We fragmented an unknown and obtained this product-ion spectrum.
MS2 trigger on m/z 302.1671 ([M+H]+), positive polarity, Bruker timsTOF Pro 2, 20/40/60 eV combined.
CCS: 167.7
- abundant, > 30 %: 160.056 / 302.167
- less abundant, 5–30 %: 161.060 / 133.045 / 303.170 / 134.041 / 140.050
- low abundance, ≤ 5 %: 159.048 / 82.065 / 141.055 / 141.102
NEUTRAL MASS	301.1590
PRECURSOR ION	C17H21FN3O+
FRAGMENTS	160.056 C10H7FN+, 159.048 C10H6FN+, 140.050 C10H6N+
FORMULA	C17H20FN3O
RDBE	9
GROUPS	amide; tertiary amine; benzene ring; pyridine; piperidine; aryl fluoride
SMILES	NC(=O)CC1CCN(Cc2ccc(F)c3cccnc23)CC1
NAME	2-{1-[(5-fluoroquinolin-8-yl)methyl]piperidin-4-yl}acetamide
